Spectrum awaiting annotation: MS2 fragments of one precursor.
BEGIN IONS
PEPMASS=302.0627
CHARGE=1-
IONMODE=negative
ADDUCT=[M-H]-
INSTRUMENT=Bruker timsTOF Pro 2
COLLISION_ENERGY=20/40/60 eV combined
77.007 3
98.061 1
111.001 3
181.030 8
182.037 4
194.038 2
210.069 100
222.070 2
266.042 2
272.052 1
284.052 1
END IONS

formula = C13H18ClNO3S
smiles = CCC(NC(=O)CS(=O)CCO)c1ccc(Cl)cc1
